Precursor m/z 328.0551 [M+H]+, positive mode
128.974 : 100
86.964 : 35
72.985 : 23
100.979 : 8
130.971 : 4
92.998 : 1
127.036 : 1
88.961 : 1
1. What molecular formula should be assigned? C15H12ClF2NO3
2. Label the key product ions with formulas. 128.974 C5H2ClO2+; 100.979 C4H2ClO+; 72.985 C3H2Cl+
3. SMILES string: Clc1occc1C(=O)N1CC(O)CC1c1cc(F)ccc1F
4. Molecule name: 1-(2-chlorofuran-3-carbonyl)-5-(2,5-difluorophenyl)pyrrolidin-3-ol
5. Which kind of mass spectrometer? Bruker timsTOF Pro 2
6. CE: 60 eV
7. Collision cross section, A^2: 162.4
